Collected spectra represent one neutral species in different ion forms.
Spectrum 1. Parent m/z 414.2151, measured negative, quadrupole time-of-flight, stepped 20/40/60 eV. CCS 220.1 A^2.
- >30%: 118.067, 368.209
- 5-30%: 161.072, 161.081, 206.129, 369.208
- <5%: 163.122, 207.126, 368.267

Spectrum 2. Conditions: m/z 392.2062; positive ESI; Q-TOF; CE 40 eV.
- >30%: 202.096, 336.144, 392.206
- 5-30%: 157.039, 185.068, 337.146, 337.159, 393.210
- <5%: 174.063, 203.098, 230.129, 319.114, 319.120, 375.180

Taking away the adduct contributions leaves 369.2169 from 414.2151 as [M+HCOO]-; 369.2170 from 392.2062 as [M+Na]+.
{"formula": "C20H27N5O2", "fragments": "from the [M+HCOO]- precursor, 368.209 C20H26N5O2-, 206.129 C11H16N3O-, 161.072 C9H9N2O-, 118.067 C8H8N-", "smiles": "CC(NC(=O)c1cc(C2CC2)nn1C(C)(C)C)c1ccc(NC(N)=O)cc1"}
